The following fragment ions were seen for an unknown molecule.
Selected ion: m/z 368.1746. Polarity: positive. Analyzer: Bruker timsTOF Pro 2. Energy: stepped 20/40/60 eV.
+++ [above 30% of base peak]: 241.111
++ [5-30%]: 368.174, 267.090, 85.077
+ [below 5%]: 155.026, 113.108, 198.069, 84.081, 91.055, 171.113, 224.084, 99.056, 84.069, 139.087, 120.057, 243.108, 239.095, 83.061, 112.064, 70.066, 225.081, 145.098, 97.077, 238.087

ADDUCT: [M+H]+
PRECURSOR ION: C18H27ClN3O3+
FRAGMENTS: 267.090 C13H16ClN2O2+, 241.111 C12H18ClN2O+, 155.026 C8H8ClO+, 113.108 C6H13N2+, 85.077 C4H9N2+
FORMULA: C18H26ClN3O3
RDBE: 7
SMILES: CC1(CNC(=O)N2CCN(CCOc3ccccc3Cl)CC2)COC1
